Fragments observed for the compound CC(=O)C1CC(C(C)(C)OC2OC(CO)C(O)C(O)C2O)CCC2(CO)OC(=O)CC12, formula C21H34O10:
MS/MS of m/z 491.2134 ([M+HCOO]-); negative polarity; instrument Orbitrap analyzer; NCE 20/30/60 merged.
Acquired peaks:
<Mz>44.998 57.034 59.013 71.014 73.029 83.014 85.029 89.024 95.013 101.024 113.024 119.035 143.035 161.045 179.056 235.133 283.154 415.195 445.206 491.212</Mz>
<relInt>241 45 529 298 51 32 125 158 31 161 101 86 32 173 37 118 104 401 1000 79</relInt>
<ann>"CHO2-" "C3H5O-" "C2H3O2-" "C3H3O2-" "C3H5O2-" "C4H3O2-" "C4H5O2-" "C3H5O3-" "C5H3O2-" "C4H5O3-" "C5H5O3-" "C4H7O4-" "C6H7O4-" "C6H9O5-" "C6H11O6-" "C14H19O3-" "C15H23O5-" "C20H31O9-" "C21H33O10-" ""</ann>
